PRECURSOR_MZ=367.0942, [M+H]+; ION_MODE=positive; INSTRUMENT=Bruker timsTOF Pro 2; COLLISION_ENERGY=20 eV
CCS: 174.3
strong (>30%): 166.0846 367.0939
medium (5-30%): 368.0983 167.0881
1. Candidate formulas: C14H16Cl2N8 (-1.6 ppm), C13H20Cl2N4O4 (+2.1 ppm), C14H17F3N2O4S (+2.2 ppm), C13H22ClF3O4S (-2.8 ppm); 151 CHNOPSFCl formulas within 10 ppm
2. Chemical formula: C14H17F3N2O4S
3. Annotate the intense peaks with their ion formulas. 166.0846 C7H11F3N+
4. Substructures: tertiary amine, sulfonamide, benzene ring, piperidine, trifluoromethyl
5. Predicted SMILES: O=S(=O)(NC1CCN(CC(F)(F)F)CC1)c1ccc2c(c1)OCO2
6. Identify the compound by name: N-[1-(2,2,2-trifluoroethyl)piperidin-4-yl]-1,3-dioxaindane-5-sulfonamide
